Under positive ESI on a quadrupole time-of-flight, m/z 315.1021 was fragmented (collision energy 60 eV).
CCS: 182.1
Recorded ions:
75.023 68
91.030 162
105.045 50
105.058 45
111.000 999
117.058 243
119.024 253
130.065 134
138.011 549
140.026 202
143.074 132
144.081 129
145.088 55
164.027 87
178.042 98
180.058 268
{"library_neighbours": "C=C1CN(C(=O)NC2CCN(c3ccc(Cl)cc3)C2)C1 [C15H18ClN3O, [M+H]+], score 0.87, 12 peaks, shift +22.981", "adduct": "[M+H]+", "candidate_formulas": "C11H23O6PS (-1.5 ppm), C16H15ClN4O (+4.4 ppm), C10H14N6O6 (-8.5 ppm); 63 CHNOPSFCl formulas within 10 ppm", "formula": "C16H15ClN4O", "smiles": "N#Cc1c[nH]c(C(=O)NC2CCN(c3cccc(Cl)c3)C2)c1"}
